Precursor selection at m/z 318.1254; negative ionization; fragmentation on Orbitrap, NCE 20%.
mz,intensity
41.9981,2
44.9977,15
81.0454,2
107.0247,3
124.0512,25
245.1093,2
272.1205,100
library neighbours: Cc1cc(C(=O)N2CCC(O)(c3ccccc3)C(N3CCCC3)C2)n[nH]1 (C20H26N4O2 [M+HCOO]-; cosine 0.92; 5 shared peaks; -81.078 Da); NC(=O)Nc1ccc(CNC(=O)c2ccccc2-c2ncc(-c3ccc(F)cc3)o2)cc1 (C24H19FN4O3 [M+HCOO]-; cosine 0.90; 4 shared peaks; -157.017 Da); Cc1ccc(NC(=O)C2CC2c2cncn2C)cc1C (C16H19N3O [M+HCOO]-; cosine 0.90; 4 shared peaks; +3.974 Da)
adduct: [M+HCOO]-
formula: C15H16FN3O
fragments: 272.1205 C15H15FN3O-, 124.0512 C5H6N3O-
neutral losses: CH2O2 (formic acid from the adduct) to 272.1205
smiles: CC1(c2ccc(F)cc2)CC1NC(=O)Cc1ccn[nH]1
name: N-[2-(4-fluorophenyl)-2-methylcyclopropyl]-2-(1H-pyrazol-5-yl)acetamide
